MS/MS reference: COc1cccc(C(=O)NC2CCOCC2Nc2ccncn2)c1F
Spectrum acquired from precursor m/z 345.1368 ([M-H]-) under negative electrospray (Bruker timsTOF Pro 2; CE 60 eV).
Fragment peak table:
# m/z	Abundance %
75.024	47
91.019	21
93.046	9
94.042	25
95.030	21
105.035	100
110.017	6
146.072	10
CCS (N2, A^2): 185.8
